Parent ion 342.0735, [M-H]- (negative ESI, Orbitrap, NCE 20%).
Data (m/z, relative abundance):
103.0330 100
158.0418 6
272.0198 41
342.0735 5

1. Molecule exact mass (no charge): 343.0802
2. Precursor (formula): C14H14F2N3O3S-
3. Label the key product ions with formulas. 272.0198 C11H8F2NO3S-; 158.0418 C7H6F2NO-; 103.0330 C3H7N2S-
4. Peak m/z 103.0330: C3H7N2S-
5. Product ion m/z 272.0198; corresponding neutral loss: C3H6N2
6. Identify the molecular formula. C14H15F2N3O3S
7. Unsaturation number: 8
8. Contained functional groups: amide; lactam; thioether; benzene ring
9. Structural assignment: CN=C1SC(CC(=O)Nc2ccc(OC(F)F)cc2)C(=O)N1C
